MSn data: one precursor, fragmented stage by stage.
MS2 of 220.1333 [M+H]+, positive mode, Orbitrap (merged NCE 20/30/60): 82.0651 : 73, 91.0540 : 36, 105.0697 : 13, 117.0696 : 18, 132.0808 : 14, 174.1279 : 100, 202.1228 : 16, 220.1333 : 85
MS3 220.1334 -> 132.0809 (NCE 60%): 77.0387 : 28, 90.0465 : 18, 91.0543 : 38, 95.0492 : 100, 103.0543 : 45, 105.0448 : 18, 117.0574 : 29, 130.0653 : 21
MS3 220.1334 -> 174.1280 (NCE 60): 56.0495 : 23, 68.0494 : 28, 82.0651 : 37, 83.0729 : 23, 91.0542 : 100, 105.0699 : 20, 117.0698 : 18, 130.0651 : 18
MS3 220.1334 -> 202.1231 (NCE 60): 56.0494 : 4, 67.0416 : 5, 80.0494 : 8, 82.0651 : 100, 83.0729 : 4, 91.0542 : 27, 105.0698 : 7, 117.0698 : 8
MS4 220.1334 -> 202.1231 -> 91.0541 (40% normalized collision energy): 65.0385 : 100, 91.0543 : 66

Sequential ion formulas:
C13H18NO2+ -(CH2O2)-> C12H16N+
C13H18NO2+ -(H2O)-> C13H16NO+ -(C6H9NO)-> C7H7+
Formula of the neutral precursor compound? C13H17NO2. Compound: a-Phenyl-4-piperidineacetic acid. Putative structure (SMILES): O=C(O)C(c1ccccc1)C1CCNCC1.
